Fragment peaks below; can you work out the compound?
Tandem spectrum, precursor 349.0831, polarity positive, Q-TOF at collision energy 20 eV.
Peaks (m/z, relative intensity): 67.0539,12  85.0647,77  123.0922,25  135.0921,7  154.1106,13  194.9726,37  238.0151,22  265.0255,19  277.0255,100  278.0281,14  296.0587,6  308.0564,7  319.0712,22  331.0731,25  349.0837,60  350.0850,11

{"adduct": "[M+H]+", "formula": "C14H15F3N2O3S", "smiles": "N#CCCN(CC1CCOC1)S(=O)(=O)c1cc(F)c(F)cc1F"}
